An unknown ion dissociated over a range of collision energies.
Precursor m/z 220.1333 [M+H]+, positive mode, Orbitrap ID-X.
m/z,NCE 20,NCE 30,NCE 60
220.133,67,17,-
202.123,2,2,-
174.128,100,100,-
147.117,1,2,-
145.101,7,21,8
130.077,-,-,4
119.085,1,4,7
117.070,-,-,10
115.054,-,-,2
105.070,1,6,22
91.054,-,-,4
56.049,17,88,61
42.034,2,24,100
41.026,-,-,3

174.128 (C12H16N+) is most intense at low collision energy but is overtaken by 42.034 (C2H4N+) at high collision energy.
Fragmentation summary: 174.128 C12H16N+; 145.101 C11H13+; 105.070 C8H9+; 56.049 C3H6N+; 42.034 C2H4N+. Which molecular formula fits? C13H17NO2. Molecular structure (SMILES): Cc1ccc(C2(C(=O)O)CCNCC2)cc1. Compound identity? 4-(4-methylphenyl)piperidine-4-carboxylic acid.
